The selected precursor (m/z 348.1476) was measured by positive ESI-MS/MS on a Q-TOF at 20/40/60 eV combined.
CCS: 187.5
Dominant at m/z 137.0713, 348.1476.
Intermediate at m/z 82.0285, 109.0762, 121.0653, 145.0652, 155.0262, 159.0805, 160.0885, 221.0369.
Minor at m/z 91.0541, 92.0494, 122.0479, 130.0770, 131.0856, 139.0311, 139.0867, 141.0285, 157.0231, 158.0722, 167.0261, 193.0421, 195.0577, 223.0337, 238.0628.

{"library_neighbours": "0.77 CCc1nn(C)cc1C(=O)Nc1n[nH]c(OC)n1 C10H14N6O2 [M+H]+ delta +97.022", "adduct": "[M+H]+", "formula": "C18H22ClN3O2", "rdbe": "9", "smiles": "CCc1nn(C)cc1C(=O)N1CCC(c2cc(C)c(Cl)cc2O)C1"}
